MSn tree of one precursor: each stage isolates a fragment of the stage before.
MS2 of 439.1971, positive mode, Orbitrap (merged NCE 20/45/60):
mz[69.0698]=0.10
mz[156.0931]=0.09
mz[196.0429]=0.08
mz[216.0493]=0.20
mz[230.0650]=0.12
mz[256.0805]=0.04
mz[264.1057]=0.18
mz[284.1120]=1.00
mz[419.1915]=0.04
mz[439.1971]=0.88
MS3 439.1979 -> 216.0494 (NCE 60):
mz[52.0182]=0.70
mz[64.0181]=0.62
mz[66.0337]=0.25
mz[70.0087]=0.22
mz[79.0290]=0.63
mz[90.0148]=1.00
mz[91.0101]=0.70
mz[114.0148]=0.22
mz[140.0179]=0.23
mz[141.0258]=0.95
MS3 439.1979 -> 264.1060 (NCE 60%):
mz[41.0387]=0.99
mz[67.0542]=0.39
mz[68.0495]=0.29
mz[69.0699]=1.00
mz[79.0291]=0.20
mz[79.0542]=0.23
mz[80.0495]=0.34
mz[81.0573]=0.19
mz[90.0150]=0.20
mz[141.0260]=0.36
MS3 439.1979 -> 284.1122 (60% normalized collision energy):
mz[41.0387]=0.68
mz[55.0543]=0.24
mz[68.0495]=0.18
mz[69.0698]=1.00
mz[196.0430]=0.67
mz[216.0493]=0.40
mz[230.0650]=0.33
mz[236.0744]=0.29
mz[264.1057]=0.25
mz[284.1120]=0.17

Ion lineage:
C19H23F4N8+ -(C12H18FN3)-> C7H5F3N5+
C19H23F4N8+ -(C7H11F2N3)-> C12H12F2N5+
C19H23F4N8+ -(C7H10FN3)-> C12H13F3N5+
1. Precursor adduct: [M+H]+
2. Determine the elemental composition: C19H22F4N8
3. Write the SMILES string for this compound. CCc1ncnc(N(C)CC2CCN(c3ccc4nnc(C(F)(F)F)n4n3)CC2)c1F
